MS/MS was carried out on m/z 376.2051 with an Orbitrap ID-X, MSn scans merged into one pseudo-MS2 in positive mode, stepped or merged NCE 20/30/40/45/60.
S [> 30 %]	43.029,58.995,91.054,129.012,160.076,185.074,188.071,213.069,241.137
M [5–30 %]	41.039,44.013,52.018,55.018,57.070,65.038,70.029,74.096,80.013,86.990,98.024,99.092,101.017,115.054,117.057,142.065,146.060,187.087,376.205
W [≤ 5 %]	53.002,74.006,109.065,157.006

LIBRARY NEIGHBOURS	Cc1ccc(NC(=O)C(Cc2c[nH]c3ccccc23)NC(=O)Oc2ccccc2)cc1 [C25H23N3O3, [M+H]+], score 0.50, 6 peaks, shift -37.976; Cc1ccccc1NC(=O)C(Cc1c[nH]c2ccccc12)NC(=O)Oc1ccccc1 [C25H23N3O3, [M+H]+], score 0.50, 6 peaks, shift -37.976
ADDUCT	[M+H]+
NEUTRAL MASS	375.1980
CANDIDATE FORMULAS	C12H25N9O5 (-0.1 ppm), C19H31ClFNO3 (+0.5 ppm), C20H29N3O2S (-0.6 ppm), C17H33ClF3NS (+1.0 ppm); 31 CHNOPSFCl formulas within 5 ppm
FORMULA	C20H29N3O2S
SMILES	CCCCN=C1SC(CC(=O)Nc2cccc(C)c2)C(=O)N1CCCC
